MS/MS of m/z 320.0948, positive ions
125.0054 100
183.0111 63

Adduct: [M+H]+. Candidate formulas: C16H17NO4S (-1.0 ppm), C10H20Cl2FN3O3 (+3.0 ppm), C11H17F4NO3S (+3.1 ppm), C17H18FNS2 (+3.3 ppm), C8H17Cl2F2N7 (-4.8 ppm); 30 CHNOPSFCl formulas within 5 ppm. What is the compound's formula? C16H17NO4S. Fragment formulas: 183.0111 C8H7O3S+; 125.0054 C6H5OS+. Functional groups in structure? ester; amide; methoxy; benzene ring; thiophene. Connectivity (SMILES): O=C(COC(=O)c1sccc1C)Nc1cc(C)ccc1OC. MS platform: Orbitrap ID-X. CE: NCE 15.
